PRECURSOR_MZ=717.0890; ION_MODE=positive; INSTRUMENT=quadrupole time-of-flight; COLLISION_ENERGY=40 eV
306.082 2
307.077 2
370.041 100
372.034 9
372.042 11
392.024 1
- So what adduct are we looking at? [2M+Na]+
- Which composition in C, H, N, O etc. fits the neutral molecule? C13H15ClFN3O3S
- Ion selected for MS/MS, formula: C26H30Cl2F2N6NaO6S2+
